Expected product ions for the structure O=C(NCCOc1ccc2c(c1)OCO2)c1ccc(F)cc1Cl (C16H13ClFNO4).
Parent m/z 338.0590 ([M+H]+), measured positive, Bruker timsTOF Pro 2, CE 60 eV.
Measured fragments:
>30%: 128.9903 [C6H3ClF+] 156.9855 [C7H3ClFO+]. 5-30%: 108.9844 [C6H2Cl+]. <5%: 93.0145 [C6H2F+] 200.0285 [C9H8ClFNO+].
CCS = 251.3
